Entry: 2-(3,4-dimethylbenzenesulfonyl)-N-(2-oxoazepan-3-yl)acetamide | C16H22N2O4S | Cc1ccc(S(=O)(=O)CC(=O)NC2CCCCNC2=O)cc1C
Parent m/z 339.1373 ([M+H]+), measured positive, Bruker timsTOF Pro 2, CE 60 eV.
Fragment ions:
    77.039 <5> [C6H5+]
    79.055 <5> [C6H7+]
    84.081 <100> [C5H10N+]
    103.055 <5> [C8H7+]
    105.070 <21> [C8H9+]
CCS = 181.2
